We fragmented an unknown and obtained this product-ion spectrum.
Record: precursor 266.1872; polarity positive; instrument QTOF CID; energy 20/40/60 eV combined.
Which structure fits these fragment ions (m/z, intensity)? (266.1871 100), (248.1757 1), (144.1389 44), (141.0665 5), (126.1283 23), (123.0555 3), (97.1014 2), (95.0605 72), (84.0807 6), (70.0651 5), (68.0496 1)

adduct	[M+H]+
precursor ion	C14H24N3O2+
fragments	144.1389 C8H18NO+, 126.1283 C8H16N+, 95.0605 C5H7N2+
diagnostic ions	70.0651 = pyrrolinium (proline/pyrrolidine immonium)
formula	C14H23N3O2
rdbe	5
smiles	Cc1cc(CC(=O)N2CCC(CO)(C(C)C)C2)n[nH]1
